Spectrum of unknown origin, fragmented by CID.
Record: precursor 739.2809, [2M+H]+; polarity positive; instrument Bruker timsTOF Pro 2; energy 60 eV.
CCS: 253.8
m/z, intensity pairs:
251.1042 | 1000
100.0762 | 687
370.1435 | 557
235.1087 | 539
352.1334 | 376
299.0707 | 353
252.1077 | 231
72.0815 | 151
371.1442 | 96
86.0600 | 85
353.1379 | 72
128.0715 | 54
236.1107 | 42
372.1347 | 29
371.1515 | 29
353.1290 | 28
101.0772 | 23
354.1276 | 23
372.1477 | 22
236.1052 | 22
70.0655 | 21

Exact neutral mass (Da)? 369.1358. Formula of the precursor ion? C32H47N6O10S2+. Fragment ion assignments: 235.1087 C12H15N2O3+, 100.0762 C5H10NO+, 72.0815 C4H10N+. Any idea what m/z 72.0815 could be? C4H10N+. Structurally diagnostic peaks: 100.0762 = methylene-morpholinium; 70.0655 = pyrrolinium (proline/pyrrolidine immonium). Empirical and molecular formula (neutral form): C16H23N3O5S. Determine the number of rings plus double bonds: 7. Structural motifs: amide; phenol; tertiary amine; sulfonamide; benzene ring; morpholine; pyrrolidine. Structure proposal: CN1CCOC(C(=O)Nc2cc(S(=O)(=O)N3CCCC3)ccc2O)C1. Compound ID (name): N-[2-hydroxy-5-(pyrrolidine-1-sulfonyl)phenyl]-4-methylmorpholine-2-carboxamide.
